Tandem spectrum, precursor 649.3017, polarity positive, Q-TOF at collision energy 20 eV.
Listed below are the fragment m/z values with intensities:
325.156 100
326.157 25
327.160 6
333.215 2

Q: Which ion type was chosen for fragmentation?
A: [2M+H]+
Q: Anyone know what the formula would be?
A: C19H20N2O3
Q: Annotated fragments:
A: 325.156 C19H21N2O3+
Q: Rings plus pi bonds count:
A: 11
